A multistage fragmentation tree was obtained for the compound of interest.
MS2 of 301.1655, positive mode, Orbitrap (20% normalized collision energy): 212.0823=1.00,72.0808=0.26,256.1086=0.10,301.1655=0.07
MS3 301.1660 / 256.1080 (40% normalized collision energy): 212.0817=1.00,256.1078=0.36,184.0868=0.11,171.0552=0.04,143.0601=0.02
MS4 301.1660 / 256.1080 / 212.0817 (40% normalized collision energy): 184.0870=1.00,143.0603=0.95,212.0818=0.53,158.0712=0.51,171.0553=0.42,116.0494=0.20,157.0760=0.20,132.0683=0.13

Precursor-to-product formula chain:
C16H21N4O2+, minus C2H7N gives C14H14N3O2+, minus C2H4O gives C12H10N3O+
Question: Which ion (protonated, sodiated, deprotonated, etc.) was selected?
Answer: [M+H]+
Question: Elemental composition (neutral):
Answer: C16H20N4O2
Question: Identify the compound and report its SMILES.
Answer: Cc1nn2c3ccccc3n(C)c2c1C(=O)OCCN(C)C
